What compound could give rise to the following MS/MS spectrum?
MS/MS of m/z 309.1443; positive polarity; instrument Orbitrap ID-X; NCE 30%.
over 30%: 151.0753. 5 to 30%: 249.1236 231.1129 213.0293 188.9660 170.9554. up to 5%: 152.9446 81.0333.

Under [M+H]+, neutral M equals 309.1443 - 1.0073 = 308.1370 Da.
Within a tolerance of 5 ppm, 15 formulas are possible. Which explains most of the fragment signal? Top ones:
C13H22F2N2O2S +0.1 ppm, 76%
C15H20N2O5 -0.6 ppm, 81%
C14H26FO2PS -1.6 ppm, 76%
C10H21ClN6O3 +2.1 ppm, 23%
C9H21N6O4P +2.7 ppm, 81%
Result: C15H20N2O5 (-0.6 ppm, RDBE 7). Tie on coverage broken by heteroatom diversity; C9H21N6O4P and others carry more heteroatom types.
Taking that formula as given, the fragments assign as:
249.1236 C13H17N2O3+, loss of acetic acid (C2H4O2)
231.1129 C13H15N2O2+, loss of C2H6O3
151.0753 C9H11O2+, loss of C6H10N2O3
81.0333 C5H5O+, loss of C10H16N2O4
Explained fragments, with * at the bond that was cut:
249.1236 *C1C(=O)NCCN1Cc1cc(OC)cc(OC)c1
151.0753 *Cc1cc(OC)cc(OC)c1
Best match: COc1cc(CN2CCNC(=O)C2CC(=O)O)cc(OC)c1 [C15H20N2O5]
